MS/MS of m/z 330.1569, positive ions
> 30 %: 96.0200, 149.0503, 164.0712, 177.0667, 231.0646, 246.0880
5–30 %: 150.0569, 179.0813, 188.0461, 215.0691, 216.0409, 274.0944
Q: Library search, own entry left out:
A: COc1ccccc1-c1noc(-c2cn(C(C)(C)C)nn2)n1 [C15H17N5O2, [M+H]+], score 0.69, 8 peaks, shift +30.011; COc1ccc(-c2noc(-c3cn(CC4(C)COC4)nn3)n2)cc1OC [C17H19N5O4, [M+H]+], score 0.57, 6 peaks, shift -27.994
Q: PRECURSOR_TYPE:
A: [M+H]+
Q: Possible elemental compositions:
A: C10H25Cl2N7O (-0.4 ppm), C14H24N3O4P (-2.5 ppm), C16H19N5O3 (+2.5 ppm), C8H24ClN9OS (-5.1 ppm), C11H25FN3O5P (-6.0 ppm); 41 CHNOPSFCl formulas within 10 ppm
Q: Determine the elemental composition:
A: C16H19N5O3
Q: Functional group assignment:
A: methoxy, benzene ring
Q: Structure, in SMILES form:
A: COc1ccc(-c2noc(-c3cn(C(C)(C)C)nn3)n2)c(OC)c1
Q: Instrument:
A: Bruker timsTOF Pro 2
Q: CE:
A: 20/40/60 eV combined
Q: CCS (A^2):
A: 187.6
